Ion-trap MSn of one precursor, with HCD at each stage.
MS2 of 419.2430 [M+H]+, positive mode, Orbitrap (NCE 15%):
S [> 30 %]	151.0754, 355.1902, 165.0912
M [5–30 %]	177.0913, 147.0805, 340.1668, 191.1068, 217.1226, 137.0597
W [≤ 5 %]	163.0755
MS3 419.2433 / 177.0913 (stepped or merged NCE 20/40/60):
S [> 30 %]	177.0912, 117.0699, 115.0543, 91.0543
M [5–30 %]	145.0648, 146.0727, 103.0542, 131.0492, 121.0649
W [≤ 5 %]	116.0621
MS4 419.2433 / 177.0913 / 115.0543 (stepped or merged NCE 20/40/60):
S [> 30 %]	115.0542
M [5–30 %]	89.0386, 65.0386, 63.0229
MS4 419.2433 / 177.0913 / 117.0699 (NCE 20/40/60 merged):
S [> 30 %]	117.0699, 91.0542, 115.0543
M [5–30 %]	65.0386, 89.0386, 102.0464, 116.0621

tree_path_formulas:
C24H35O6+, minus C13H22O4 gives C11H13O2+, minus C2H6O2 gives C9H7+
C24H35O6+, minus C13H22O4 gives C11H13O2+, minus C2H4O2 gives C9H9+
{"formula": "C24H34O6", "class": "Lignans, neolignans and related compounds / Dibenzylbutane lignans", "np_class": "Shikimates and Phenylpropanoids > Lignans", "smiles": "C(COC)(Cc1ccc(OC)c(OC)c1)C(COC)Cc1ccc(OC)c(OC)c1", "name": "Phyllanthin", "main_genus": "Phyllanthus"}
